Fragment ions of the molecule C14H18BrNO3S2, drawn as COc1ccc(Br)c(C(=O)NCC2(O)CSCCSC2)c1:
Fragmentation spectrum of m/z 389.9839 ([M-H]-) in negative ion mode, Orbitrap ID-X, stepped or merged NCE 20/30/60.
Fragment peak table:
41.9980	13
46.9955	3
58.9955	50
78.9183	100
98.0241	5
126.0014	3
204.0152	3
227.9654	5
281.9764	7
283.9922	22
295.9925	5
311.9691	5
329.9804	37
343.9412	3
371.9735	10
389.9842	35
